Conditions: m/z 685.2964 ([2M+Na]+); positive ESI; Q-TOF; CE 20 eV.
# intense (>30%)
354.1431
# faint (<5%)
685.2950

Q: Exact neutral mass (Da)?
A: 331.1532
Q: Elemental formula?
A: C17H21N3O4
